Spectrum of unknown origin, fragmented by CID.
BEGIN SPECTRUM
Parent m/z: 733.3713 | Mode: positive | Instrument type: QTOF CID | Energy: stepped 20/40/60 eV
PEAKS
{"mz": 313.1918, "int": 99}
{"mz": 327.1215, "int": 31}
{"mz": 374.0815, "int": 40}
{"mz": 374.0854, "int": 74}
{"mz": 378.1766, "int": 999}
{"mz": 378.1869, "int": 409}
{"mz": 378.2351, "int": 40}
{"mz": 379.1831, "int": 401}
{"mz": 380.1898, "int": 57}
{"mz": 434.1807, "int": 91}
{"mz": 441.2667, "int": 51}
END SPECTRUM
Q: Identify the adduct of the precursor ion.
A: [2M+Na]+
Q: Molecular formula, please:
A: C20H25N3O3
Q: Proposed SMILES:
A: NC(=O)c1cn(CC(=O)N2CCC(C3CCOCC3)C2)c2ccccc12
